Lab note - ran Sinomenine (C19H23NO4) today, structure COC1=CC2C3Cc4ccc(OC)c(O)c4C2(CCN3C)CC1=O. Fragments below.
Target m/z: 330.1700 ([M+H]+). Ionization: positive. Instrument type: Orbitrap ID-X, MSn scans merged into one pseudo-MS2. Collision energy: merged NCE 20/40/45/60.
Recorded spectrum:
strong (>30%): 330.1696 [C19H24NO4+] 181.0647 [C13H9O+] 152.0619 207.0439
medium (5-30%): 223.0752 [C15H11O2+] 153.0697 [C12H9+] 44.0494 [C2H6N+] 58.0650 [C3H8N+]
